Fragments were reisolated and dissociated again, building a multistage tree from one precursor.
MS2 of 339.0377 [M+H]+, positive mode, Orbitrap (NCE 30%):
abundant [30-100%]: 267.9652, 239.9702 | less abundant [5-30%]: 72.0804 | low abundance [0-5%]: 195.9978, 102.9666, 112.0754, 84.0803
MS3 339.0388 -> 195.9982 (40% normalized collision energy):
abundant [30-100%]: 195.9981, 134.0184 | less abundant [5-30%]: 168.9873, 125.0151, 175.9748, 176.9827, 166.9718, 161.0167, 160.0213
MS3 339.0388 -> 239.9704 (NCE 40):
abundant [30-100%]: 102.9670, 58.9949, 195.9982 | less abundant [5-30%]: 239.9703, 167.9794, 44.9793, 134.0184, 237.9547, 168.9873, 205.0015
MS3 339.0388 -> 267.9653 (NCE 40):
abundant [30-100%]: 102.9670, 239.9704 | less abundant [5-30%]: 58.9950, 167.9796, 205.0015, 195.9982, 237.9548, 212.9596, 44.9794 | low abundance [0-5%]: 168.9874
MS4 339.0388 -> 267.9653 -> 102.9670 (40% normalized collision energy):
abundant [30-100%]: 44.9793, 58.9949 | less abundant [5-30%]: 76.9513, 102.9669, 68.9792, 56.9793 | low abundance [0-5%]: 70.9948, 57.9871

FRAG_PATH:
C15H16ClN2OS2+ -(C6H9NOS)-> C9H7ClNS+
C15H16ClN2OS2+ -(C5H9NO)-> C10H7ClNS2+
C15H16ClN2OS2+ -(C4H9N)-> C11H7ClNOS2+
Neutral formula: C15H15ClN2OS2. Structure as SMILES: O=C(CSc1nc(-c2ccc(Cl)cc2)cs1)N1CCCC1.
